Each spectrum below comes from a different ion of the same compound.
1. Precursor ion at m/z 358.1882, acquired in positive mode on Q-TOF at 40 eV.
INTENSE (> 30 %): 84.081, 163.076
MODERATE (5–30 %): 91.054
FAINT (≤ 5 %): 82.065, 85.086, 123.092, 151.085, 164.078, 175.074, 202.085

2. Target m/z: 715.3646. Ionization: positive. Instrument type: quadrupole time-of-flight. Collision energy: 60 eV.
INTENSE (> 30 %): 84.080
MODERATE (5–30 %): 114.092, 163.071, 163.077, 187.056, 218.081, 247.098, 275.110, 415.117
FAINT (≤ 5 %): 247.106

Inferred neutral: 357.1809 from 358.1882 as [M+H]+, 357.1787 from 715.3646 as [2M+H]+
1. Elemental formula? C18H23N5O3
2. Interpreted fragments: from the [2M+H]+ precursor, 247.098 C15H11N4+, 84.080 C5H10N+
3. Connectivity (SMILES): O=C(NCCc1ccc2c(c1)OCCO2)c1cn(C2CCNCC2)nn1
